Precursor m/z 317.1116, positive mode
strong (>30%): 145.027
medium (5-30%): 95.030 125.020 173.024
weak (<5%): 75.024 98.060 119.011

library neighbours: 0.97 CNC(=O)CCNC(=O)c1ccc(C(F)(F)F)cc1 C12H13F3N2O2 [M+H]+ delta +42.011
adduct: [M+H]+
neutral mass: 316.1035
candidate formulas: C14H15F3N2O3 (+2.7 ppm), C11H20Cl2F2N4 (+3.2 ppm), C9H16N8O3S (-7.2 ppm); 60 CHNOPSFCl formulas within 10 ppm
formula: C14H15F3N2O3
precursor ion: C14H16F3N2O3+
fragments: 145.027 C7H4F3+, 125.020 C7H3F2+, 95.030 C6H4F+
smiles: NC(=O)C1(O)CCN(C(=O)c2ccc(F)c(C(F)F)c2)CC1
instrument: Bruker timsTOF Pro 2
collision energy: 60 eV
ccs: 168.7
